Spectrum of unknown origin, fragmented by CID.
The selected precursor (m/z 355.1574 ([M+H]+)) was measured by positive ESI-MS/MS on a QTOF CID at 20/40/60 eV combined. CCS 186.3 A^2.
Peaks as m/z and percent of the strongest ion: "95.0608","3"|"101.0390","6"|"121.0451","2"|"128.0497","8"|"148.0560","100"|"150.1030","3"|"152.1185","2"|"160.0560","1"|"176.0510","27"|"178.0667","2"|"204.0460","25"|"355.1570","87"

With [M+H]+ as the ion type, we get M = 355.1574 - 1.0073 = 354.1501.
10 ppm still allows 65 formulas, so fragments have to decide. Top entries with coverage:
C16H20F2N4O3 -0.6 ppm, 100%
C12H19FN10S +0.7 ppm, 100%
C17H24FN2O3P -2.1 ppm, 100%
C19H19FN4O2 +2.6 ppm, 100%
C19H22N4OS -3.7 ppm, 100%
Candidates C19H19FN4O2 and C16H20F2N4O3 explain the spectrum equally; C19H19FN4O2 is correct (+2.6 ppm, RDBE 12).
With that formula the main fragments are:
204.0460 C11H7FNO2+, loss of C8H13N3
176.0510 C10H7FNO+, loss of C9H13N3O
150.1030 C8H12N3+, loss of C11H8FNO2
148.0560 C9H7FN+, loss of C10H13N3O2
128.0497 C9H6N+, loss of C10H14FN3O2
95.0608 C5H7N2+, loss of C14H13FN2O2
Bond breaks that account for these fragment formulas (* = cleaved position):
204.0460 *C(=O)c1cc(O)nc2c(F)cc(C)cc12
176.0510 *c1cc(O)nc2c(F)cc(C)cc12
150.1030 *N1CCC(c2ccn[nH]2)CC1
Record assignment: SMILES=Cc1cc(F)c2nc(O)cc(C(=O)N3CCC(c4ccn[nH]4)CC3)c2c1; formula=C19H19FN4O2
